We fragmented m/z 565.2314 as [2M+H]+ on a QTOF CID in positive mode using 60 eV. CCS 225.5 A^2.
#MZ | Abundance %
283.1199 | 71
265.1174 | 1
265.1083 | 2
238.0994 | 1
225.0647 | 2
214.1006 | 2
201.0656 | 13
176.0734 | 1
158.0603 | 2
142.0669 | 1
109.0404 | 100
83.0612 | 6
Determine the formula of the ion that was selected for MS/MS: C30H29N8O4+
m/z 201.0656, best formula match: C11H9N2O2+
What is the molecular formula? C15H14N4O2
Predicted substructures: amide, benzene ring, pyrazole
Structural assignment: Cc1ccc(-c2ncco2)cc1NC(=O)c1cnn(C)c1
Name: 1-methyl-N-[2-methyl-5-(1,3-oxazol-2-yl)phenyl]-1H-pyrazole-4-carboxamide
